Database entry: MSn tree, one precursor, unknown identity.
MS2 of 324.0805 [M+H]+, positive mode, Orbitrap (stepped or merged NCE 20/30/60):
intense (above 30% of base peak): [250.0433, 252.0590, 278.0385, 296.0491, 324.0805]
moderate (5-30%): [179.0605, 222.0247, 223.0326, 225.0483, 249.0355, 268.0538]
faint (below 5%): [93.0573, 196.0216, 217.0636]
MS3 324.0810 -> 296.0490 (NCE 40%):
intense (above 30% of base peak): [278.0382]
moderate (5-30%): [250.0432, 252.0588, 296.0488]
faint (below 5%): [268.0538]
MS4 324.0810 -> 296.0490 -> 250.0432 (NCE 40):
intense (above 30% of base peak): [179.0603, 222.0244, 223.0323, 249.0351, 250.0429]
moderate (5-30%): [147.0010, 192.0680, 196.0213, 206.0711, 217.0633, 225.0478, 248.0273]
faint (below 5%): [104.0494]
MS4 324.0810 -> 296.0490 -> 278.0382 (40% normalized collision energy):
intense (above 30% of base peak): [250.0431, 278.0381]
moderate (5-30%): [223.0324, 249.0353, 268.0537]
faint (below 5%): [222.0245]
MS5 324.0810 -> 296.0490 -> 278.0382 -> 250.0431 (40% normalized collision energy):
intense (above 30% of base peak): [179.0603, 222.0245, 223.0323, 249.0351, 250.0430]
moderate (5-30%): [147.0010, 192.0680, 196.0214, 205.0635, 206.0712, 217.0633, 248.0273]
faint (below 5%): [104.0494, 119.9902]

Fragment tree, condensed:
C17H14N3O2S+ -(C2H4)-> C15H10N3O2S+ -(CH2O2)-> C14H8N3S+
C17H14N3O2S+ -(C2H4)-> C15H10N3O2S+ -(H2O)-> C15H8N3OS+ -(CO)-> C14H8N3S+
Question: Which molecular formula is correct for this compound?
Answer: C17H13N3O2S
Question: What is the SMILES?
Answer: c1cc2c3c(c(C(=O)OCC)sc3n1)N=CN2c1ccccc1
